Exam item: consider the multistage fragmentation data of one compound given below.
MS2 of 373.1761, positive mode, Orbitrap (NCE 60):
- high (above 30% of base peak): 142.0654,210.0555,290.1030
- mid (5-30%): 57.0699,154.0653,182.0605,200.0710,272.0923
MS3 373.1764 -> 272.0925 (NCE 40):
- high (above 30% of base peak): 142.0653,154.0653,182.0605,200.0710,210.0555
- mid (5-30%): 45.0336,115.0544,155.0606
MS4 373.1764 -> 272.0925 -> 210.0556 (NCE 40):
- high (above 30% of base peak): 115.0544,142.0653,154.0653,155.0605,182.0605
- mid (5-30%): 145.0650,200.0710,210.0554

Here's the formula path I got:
C20H25N2O5+ -(C5H11NO)-> C15H14NO4+ -(C2H6O2)-> C13H8NO2+
ADDUCT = [M+H]+
FORMULA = C20H24N2O5
CLASS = Organoheterocyclic compounds > Pyridines and derivatives > Pyridinecarboxylic acids and derivatives
SMILES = CC(C)CC(=O)NCCn1cc(C(=O)O)c(=O)cc1C(O)c1ccccc1
